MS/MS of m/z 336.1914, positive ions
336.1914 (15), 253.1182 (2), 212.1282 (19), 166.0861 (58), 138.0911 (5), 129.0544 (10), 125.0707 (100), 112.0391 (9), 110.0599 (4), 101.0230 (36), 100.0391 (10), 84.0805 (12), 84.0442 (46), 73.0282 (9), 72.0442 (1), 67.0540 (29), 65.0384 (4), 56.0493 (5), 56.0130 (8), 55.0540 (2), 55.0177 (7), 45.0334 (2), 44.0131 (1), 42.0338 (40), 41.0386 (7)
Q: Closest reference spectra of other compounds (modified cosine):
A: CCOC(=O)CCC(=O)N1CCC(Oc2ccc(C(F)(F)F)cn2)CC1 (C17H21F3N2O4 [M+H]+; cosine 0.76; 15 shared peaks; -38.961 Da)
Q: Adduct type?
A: [M+H]+
Q: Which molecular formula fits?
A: C17H25N3O4
Q: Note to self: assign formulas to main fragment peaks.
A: 166.0861 C9H12NO2+; 125.0707 C6H9N2O+; 84.0442 C4H6NO+
Q: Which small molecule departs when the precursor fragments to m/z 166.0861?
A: C8H14N2O2
Q: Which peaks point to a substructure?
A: 84.0805 = tetrahydropyridinium (piperidine type)
Q: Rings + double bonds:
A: 7
Q: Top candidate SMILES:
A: CCOC(=O)CCC(=O)N1CCC(Oc2cc(C)nc(C)n2)CC1
Q: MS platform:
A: Orbitrap ID-X, MSn scans merged into one pseudo-MS2
Q: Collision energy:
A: stepped or merged NCE 15/20/30/40/60
